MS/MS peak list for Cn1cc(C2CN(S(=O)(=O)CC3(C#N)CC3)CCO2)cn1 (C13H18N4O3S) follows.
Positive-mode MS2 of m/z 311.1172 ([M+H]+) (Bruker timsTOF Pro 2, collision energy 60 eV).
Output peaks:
{"mz_values": [68.0498, 70.0291, 80.0498, 83.0608, 93.0452, 94.0655, 95.0610, 105.0453, 107.0613, 108.0689, 109.0769, 111.0563, 121.0640, 122.0719, 136.0880, 166.0982], "intensity_values": [11, 10, 26, 58, 9, 10, 42, 13, 47, 10, 51, 100, 10, 10, 31, 13], "assignment": ["C4H6N+", "C3H4NO+", "C5H6N+", "C4H7N2+", "C5H5N2+", "C6H8N+", "C5H7N2+", "C6H5N2+", "C6H7N2+", "C6H8N2+", "C6H9N2+", "C5H7N2O+", "", "C6H8N3+", "C7H10N3+", "C8H12N3O+"]}
Collision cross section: 170.8
